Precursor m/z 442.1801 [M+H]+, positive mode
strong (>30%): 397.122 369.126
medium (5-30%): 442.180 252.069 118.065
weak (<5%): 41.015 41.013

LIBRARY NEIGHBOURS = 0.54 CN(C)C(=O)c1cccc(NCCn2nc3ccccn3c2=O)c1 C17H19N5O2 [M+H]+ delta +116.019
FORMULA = C23H27N3O4S
FRAGMENTS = 397.122 C21H21N2O4S+, 369.126 C20H21N2O3S+, 252.069 C12H14NO3S+, 118.065 C8H8N+
NEUTRAL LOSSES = C2H7N (dimethylamine or ethylamine) to 397.122
GROUPS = amide, sulfonamide, benzene ring, piperidine
SMILES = CCNC(=O)C1Cc2ccccc2N1C(=O)c1ccc(S(=O)(=O)N2CCCCC2)cc1
INSTRUMENT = Orbitrap ID-X
COLLISION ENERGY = NCE 15%
